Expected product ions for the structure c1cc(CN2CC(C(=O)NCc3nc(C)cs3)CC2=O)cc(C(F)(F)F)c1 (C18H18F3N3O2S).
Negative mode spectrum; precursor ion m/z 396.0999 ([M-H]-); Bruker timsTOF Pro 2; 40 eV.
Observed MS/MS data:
LOW ABUNDANCE, below 5%: 110.024 [C5H4NO2-] 181.007 181.041 256.058 256.063 | LESS ABUNDANT, 5-30%: 153.012 [C6H5N2OS-] 181.044 [C8H9N2OS-] 221.038 [C10H9N2O2S-] 268.058 | ABUNDANT, above 30% of base peak: 98.008 209.039
Ion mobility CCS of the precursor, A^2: 193.2
